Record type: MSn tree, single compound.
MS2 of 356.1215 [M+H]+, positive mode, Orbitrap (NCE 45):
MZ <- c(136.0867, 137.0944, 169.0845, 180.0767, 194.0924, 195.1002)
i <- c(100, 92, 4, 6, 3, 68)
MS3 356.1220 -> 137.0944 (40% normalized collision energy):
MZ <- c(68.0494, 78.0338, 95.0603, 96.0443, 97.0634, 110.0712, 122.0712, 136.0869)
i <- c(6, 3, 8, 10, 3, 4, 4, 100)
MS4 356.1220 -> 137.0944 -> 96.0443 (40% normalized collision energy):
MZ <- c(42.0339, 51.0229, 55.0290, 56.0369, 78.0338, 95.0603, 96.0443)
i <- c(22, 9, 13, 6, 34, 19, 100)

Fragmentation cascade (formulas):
C16H17F3N3O3+ -(C9H6F3O3)-> C7H11N3+
Question: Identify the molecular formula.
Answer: C16H16F3N3O3
Question: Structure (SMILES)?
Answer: COC(=O)C1CCc2nnc(COc3cccc(C(F)(F)F)c3)n2C1
